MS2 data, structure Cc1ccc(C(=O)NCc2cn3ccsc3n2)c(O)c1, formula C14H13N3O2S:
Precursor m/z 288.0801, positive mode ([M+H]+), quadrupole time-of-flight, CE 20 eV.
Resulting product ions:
137.018 (999)
154.044 (751)
288.081 (264)
135.045 (191)
271.054 (55)
CCS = 166.9
